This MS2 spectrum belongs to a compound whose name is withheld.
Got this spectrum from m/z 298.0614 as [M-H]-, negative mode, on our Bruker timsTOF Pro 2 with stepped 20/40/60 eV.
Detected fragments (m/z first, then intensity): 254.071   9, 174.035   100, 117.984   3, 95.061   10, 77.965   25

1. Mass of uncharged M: 299.0688
2. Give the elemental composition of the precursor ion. C10H12N5O4S-
3. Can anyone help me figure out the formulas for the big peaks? 174.035 C5H8N3O2S-, 95.061 C5H7N2-, 77.965 NO2S-
4. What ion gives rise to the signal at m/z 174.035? C5H8N3O2S-
5. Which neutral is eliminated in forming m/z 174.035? C5H4N2O2
6. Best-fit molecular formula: C10H13N5O4S
7. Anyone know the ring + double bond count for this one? 7
8. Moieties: carboxylic acid, sulfonamide, pyrazole
9. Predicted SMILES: CCn1cc(S(=O)(=O)Nc2cc(C(=O)O)n(C)n2)cn1
